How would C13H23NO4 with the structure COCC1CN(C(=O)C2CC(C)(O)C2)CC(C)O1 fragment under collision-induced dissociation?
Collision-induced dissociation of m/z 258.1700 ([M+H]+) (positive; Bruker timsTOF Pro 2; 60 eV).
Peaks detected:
30-100%: 67.0553 [C5H7+] / 82.0655 [C5H8N+] / 91.0546 / 95.0495 [C6H7O+] / 96.0823 [C6H10N+] / 108.0814 [C7H10N+] / 146.1178 [C7H16NO2+]
5-30%: 70.0651 [C4H8N+] / 94.0657 [C6H8N+] / 107.0735 [C7H9N+] / 114.0914 [C6H12NO+] / 120.0821 [C8H10N+]
CCS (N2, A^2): 157.7
